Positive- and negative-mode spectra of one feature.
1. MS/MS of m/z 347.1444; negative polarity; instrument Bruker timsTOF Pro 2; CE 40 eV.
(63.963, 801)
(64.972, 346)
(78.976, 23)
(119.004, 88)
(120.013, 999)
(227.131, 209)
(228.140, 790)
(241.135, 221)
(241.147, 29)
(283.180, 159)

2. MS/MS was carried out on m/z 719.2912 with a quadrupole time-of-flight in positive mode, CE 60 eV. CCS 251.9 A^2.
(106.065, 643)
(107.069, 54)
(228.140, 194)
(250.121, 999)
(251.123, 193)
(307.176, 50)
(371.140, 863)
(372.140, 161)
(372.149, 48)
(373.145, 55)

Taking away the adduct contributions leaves 348.1517 from 347.1444 as [M-H]-; 348.1510 from 719.2912 as [2M+Na]+.
{"formula": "C18H24N2O3S", "fragments": "from the [2M+Na]+ precursor, 371.140 C18H24N2NaO3S+; 250.121 C15H17NNaO+; 106.065 C7H8N+", "smiles": "C=CCNS(=O)(=O)Cc1ccc(NC(=O)C2CC3CCC2C3)cc1"}
